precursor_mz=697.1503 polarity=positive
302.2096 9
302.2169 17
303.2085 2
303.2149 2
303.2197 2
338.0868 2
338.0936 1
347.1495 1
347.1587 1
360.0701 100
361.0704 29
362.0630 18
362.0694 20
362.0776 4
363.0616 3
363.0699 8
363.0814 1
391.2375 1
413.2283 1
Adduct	[2M+Na]+
Formula	C16H14ClF2N3O
Instrument	Bruker timsTOF Pro 2
Collision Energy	20 eV
Ccs	264.9
